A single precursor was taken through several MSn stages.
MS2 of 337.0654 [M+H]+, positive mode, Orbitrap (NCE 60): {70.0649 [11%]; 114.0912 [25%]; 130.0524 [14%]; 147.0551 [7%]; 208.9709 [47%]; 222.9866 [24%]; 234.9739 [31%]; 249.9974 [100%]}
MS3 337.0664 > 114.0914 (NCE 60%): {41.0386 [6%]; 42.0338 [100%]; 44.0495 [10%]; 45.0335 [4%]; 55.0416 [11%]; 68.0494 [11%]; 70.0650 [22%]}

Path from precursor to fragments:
C14H18BrN4O+ -(C8H6BrN3)-> C6H12NO+
Question: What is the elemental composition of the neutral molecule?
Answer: C14H17BrN4O
Question: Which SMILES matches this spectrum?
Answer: Brc1cnc(NCCN2CCOCC2)c2ncccc12
